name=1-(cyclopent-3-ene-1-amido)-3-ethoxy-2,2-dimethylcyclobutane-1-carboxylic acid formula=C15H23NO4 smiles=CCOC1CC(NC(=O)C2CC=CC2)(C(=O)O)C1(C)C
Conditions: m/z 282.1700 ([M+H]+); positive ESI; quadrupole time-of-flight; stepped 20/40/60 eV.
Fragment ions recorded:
#m/e,norm. int.
142.123,1.00
236.165,0.76
188.129,0.62
96.082,0.31
114.092,0.18
282.171,0.15
142.087,0.14
264.161,0.12
97.066,0.09
125.061,0.08
95.050,0.08
124.077,0.07
79.055,0.07
81.058,0.05
81.071,0.04
170.119,0.04
67.055,0.04
80.051,0.04
143.107,0.03
98.097,0.03
